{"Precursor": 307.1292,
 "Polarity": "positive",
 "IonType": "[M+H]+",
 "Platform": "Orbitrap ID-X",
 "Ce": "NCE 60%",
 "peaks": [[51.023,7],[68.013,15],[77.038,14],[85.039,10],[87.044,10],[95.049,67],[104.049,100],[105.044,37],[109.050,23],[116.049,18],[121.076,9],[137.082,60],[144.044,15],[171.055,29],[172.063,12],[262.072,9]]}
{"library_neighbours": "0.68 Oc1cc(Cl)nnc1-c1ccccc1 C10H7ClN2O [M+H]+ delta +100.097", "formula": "C16H14N6O", "precursor_ion": "C16H15N6O+", "fragments": "262.072 C14H8N5O+; 172.063 C10H8N2O+; 171.055 C10H7N2O+; 137.082 C6H9N4+; 109.050 C4H5N4+; 105.044 C6H5N2+; 95.049 C6H7O+; 77.038 C6H5+", "smiles": "CCc1nn(-c2cc(Oc3ccccc3)ncn2)c(N)c1C#N"}
